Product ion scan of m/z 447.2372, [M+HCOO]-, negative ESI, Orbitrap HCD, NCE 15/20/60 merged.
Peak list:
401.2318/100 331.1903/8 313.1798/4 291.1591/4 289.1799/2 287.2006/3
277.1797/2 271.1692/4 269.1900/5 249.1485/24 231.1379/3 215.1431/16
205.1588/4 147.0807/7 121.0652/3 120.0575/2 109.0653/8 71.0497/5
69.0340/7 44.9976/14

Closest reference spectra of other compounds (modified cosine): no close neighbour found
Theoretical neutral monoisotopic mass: 402.2406
Identify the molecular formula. C24H34O5
What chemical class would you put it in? Steroids and steroid derivatives / Bile acids, alcohols and derivatives
Name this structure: dehydrocholic acid
Propose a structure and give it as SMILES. C1(=O)CC2CC(=O)CCC2(C)C2CC(=O)C3(C)C(C(C)CCC(=O)O)CCC3C12
